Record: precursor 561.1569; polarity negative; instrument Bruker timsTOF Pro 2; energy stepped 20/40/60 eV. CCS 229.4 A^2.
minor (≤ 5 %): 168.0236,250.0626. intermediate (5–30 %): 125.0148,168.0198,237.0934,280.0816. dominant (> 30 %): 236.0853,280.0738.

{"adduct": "[2M-H]-", "formula": "C14H16ClNO3", "fragments": "280.0738 C14H15ClNO3-, 236.0853 C13H15ClNO-, 168.0236 C8H7ClNO-", "smiles": "c1(C(=O)N2CCC(C)(C(=O)O)C2)cc(C)cc(Cl)c1"}
